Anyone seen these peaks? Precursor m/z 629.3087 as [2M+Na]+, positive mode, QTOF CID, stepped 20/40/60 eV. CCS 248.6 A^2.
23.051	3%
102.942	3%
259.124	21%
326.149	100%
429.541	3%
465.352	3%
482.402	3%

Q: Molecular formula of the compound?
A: C16H21N3O3
